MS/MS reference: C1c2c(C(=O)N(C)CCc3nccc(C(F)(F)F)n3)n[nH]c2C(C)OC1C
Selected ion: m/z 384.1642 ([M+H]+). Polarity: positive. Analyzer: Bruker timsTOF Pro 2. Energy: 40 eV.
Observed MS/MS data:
+++ (> 30 %): 175.048 / 179.082
++ (5–30 %): 135.056 / 155.042 / 163.048
+ (≤ 5 %): 210.126
